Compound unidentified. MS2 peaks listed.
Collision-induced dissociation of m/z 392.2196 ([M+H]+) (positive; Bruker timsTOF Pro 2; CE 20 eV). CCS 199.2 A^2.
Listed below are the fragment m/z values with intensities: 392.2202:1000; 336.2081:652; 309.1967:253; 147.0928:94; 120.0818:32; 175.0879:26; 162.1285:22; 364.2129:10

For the [M+H]+ case the neutral comes to 392.2196 - 1.0073 = 391.2123 Da.
57 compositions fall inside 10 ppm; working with C21H25N7O (+0.7 ppm; RDBE 13).
Peak-by-peak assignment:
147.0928 C9H11N2+, loss of C12H15N5O
120.0818 C8H10N+, loss of C13H16N6O
ID: O=C(C1CCN(c2ccc3nnnn3n2)CC1)N1CCCCCc2ccccc21  FORMULA: C21H25N7O
